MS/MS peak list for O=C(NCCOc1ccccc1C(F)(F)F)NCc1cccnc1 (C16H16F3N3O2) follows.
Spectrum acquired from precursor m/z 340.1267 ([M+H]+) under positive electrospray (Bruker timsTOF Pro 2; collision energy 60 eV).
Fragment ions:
166.0667	9
146.0605	10
135.0559	97
120.0452	7
107.0607	39
93.0575	100
92.0498	72
80.0494	14
CCS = 169.7
